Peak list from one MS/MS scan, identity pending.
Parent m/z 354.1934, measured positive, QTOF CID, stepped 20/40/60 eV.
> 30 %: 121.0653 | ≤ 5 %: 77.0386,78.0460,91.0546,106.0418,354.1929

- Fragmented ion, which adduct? [M+H]+
- If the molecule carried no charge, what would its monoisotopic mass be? 353.1852
- Proposed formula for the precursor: C19H24N5O2+
- Write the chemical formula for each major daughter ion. 121.0653 C8H9O+, 91.0546 C7H7+, 78.0460 C6H6+, 77.0386 C6H5+
- Note: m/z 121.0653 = C8H9O+
- Precursor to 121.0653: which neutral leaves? C11H15N5O
- Identify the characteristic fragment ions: 121.0653 = methoxybenzyl, 91.0546 = benzyl/tropylium, 77.0386 = phenyl
- Give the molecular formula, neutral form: C19H23N5O2
- Unsaturation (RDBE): 11
- Detected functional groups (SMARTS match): methoxy; nitrile; urea; benzene ring; piperidine; pyrazole
- Compound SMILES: COc1ccc(Cn2ccc(NC(=O)N3CCC(C)(C#N)CC3)n2)cc1
